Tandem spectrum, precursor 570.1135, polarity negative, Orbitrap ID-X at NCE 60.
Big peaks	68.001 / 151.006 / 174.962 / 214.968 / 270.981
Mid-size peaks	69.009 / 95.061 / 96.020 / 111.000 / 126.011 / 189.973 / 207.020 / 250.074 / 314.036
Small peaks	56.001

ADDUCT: [M-H]-
CANDIDATE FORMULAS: C27H26ClF4NO4S (+0.1 ppm), C20H20F3N9O6S (-0.3 ppm), C27H27Cl2N5O3S (-0.7 ppm), C16H23ClF5N7O8 (-1.6 ppm); 360 CHNOPSFCl formulas within 5 ppm
FORMULA: C27H27Cl2N5O3S
SMILES: CC(C)C(N=C(NS(=O)(=O)c1ccc(Cl)cc1)N1CC(c2ccccc2)C(c2ccc(Cl)cc2)=N1)C(N)=O
